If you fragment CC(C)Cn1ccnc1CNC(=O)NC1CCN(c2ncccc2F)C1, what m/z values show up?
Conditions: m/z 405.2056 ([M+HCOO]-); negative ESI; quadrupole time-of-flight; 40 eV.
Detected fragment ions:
<pre>
* m/z: 59.0350 | rel_int: 0.19
* m/z: 81.0457 | rel_int: 0.20 | assignment: C4H5N2-
* m/z: 96.0568 | rel_int: 0.69 | assignment: C4H6N3-
* m/z: 111.0352 | rel_int: 0.25 | assignment: C5H4FN2-
* m/z: 133.0268 | rel_int: 0.11
* m/z: 150.1049 | rel_int: 0.15
* m/z: 160.0835 | rel_int: 0.15
* m/z: 186.0548 | rel_int: 0.17
* m/z: 186.0672 | rel_int: 1.00 | assignment: C10H8N3O-
* m/z: 193.1176 | rel_int: 0.07
* m/z: 339.1797 | rel_int: 0.17
* m/z: 359.1936 | rel_int: 0.15
</pre>
